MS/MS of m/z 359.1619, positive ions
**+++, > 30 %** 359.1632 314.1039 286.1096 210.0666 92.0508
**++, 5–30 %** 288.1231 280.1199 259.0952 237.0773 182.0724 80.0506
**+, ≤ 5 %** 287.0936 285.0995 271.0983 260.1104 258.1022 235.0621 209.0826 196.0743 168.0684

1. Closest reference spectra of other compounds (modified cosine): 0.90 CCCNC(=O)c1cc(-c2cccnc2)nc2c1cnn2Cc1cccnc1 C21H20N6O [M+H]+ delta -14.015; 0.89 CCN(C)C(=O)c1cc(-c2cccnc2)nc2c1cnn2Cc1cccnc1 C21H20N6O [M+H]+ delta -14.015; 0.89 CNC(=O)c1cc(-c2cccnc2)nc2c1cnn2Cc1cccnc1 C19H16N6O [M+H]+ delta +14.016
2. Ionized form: [M+H]+
3. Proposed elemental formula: C20H18N6O
4. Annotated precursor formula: C20H19N6O+
5. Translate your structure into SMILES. CN(C)C(=O)c1cc(-c2cccnc2)nc2c1cnn2Cc1cccnc1
6. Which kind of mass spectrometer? Bruker timsTOF Pro 2
7. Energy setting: 40 eV
8. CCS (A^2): 191.5
